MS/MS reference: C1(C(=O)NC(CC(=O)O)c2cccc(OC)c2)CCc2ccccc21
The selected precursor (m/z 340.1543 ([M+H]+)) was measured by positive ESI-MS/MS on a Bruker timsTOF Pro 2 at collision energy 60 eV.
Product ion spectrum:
77.039=12[C6H5+] 90.047=4[C7H6+] 91.055=15[C7H7+] 94.042=23[C6H6O+] 109.065=44[C7H9O+] 115.055=36[C9H7+] 117.070=100[C9H9+] 118.042=7[C8H6O+] 127.054=3[C10H7+] 133.065=5[C9H9O+] 136.076=6[C8H10NO+] 144.081=8[C10H10N+]
Ion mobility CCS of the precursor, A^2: 178.5
